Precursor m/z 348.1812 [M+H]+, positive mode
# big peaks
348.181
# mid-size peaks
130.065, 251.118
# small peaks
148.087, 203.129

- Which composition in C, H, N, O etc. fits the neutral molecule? C20H21N5O
- Note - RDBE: 13
- Proposed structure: Cc1cc2ncc(CCCNC(=O)Cn3ccc4ccccc43)cn2n1
- MS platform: Orbitrap ID-X
- Collision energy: 20% (normalized)
